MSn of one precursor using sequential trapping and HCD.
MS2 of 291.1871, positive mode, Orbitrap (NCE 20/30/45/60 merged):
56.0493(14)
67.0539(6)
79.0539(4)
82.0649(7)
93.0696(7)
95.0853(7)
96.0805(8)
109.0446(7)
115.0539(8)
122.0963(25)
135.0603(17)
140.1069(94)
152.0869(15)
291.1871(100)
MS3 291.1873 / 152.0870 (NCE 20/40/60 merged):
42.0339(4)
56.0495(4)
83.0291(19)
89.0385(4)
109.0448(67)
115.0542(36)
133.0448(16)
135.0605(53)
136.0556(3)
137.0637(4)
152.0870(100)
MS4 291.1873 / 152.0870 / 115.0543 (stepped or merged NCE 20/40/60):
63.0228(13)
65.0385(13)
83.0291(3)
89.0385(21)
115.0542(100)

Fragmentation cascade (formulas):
C17H24FN2O+, minus C8H13NO gives C9H11FN+, minus FH4N gives C9H7+
adduct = [M+H]+
formula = C17H23FN2O
smiles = O=C(CCC1CCNCC1)NC1CC1c1cccc(F)c1
